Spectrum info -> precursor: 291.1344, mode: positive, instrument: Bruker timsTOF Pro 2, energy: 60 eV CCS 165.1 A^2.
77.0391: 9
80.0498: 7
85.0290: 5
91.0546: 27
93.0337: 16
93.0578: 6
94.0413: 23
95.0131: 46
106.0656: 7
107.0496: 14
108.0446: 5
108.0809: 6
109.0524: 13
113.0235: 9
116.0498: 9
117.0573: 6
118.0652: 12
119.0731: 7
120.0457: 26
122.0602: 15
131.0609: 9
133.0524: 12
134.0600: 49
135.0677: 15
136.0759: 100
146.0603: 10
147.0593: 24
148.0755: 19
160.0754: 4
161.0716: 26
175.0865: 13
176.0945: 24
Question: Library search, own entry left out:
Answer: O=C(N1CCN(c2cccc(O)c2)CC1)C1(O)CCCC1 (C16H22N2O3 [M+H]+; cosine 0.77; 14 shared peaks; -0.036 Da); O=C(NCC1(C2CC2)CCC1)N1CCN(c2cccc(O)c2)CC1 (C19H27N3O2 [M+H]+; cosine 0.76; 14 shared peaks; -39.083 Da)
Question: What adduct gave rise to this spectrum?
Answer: [M+H]+
Question: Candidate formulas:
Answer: C15H18N2O4 (+1.6 ppm), C12H22ClF3O2 (+3.7 ppm), C15H19ClN4 (-9.3 ppm); 27 CHNOPSFCl formulas within 10 ppm
Question: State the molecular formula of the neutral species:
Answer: C15H18N2O4
Question: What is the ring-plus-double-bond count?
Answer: 8
Question: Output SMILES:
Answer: OC(=O)C1(C(=O)N2CCN(c3cccc(O)c3)CC2)CC1
